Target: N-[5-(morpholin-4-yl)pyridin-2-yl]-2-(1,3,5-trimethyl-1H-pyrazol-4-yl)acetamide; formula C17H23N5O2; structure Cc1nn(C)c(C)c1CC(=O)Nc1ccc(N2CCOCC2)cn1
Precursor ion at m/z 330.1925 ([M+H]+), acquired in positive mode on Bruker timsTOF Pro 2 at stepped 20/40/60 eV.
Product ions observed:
**ABUNDANT** 123.0921 [C7H11N2+] 180.1136 [C9H14N3O+] 330.1932 [C17H24N5O2+]
**LESS ABUNDANT** 95.0615 [C5H7N2+] 96.0686 [C5H8N2+] 151.0870 [C8H11N2O+]
Collision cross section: 187.3
